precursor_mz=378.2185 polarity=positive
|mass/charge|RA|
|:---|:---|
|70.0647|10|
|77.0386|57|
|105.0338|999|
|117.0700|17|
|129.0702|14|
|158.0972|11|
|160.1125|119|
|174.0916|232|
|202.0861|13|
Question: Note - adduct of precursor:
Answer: [M+H]+
Question: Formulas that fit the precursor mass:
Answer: C16H27N9S (+0.6 ppm), C17H32ClF4NO (+1.0 ppm), C23H27N3O2 (+2.4 ppm), C28H27N (-8.3 ppm), C21H26F3N3 (+8.9 ppm); 43 CHNOPSFCl formulas within 10 ppm
Question: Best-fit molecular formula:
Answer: C23H27N3O2
Question: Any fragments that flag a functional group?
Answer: 105.0338 = benzoyl, 77.0386 = phenyl
Question: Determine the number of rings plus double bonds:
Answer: 12
Question: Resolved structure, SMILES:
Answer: CN1CCC(NC(=O)C2CCCN2C(=O)c2ccccc2)C1c1ccccc1
Question: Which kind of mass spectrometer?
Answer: Bruker timsTOF Pro 2
Question: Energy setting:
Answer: 40 eV
Question: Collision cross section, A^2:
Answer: 194.1
